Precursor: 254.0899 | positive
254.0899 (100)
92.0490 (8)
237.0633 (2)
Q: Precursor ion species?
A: [M+H]+
Q: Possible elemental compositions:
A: C12H10F3N3 (-0.2 ppm), C7H16FN5S2 (-1.9 ppm), C9H17ClFN3S (+4.1 ppm); 8 CHNOPSFCl formulas within 5 ppm
Q: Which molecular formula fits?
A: C12H10F3N3
Q: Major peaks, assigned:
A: 92.0490 C6H6N+
Q: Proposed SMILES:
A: FC(F)(F)c1ccnc(NCc2cccnc2)c1
Q: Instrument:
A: Orbitrap ID-X
Q: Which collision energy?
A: 15% (normalized)
